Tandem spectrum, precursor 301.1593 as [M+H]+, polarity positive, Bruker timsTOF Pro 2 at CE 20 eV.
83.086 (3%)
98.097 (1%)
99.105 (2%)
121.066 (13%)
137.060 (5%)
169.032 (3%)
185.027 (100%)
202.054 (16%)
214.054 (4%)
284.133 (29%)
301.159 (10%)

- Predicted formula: C14H24N2O3S
- Report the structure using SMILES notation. CCC(N)(CC)CNS(=O)(=O)c1ccc(OC)cc1C
